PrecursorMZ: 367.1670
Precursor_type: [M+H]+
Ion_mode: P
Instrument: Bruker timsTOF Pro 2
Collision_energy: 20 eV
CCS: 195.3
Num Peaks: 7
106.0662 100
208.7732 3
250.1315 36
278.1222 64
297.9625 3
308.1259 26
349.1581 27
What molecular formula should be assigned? C21H22N2O4. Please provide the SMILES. C1c2ccccc2CC1(CC(=O)Nc1ccc(CNC(C)=O)cc1)C(=O)O.
